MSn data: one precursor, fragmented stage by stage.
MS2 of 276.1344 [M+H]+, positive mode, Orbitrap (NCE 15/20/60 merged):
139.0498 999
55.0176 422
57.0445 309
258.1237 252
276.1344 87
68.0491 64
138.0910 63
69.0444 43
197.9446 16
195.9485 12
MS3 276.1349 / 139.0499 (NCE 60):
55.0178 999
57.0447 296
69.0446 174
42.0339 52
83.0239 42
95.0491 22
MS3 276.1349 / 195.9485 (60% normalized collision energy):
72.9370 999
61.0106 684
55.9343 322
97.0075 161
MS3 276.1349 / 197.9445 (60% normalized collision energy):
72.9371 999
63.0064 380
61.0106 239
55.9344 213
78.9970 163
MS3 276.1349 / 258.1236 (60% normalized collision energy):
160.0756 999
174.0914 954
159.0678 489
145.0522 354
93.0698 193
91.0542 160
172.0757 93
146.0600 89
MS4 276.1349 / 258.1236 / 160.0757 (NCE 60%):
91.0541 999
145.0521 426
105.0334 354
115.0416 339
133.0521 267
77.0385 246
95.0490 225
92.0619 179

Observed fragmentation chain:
C14H18N3O3+, minus C8H11NO gives C6H7N2O2+
C14H18N3O3+, minus H2O gives C14H16N3O2+, minus C4H6N2O gives C10H10NO+
formula	C14H17N3O3
smiles	CCc1ccc(O)c(NC(=O)CCc2nc(C)no2)c1
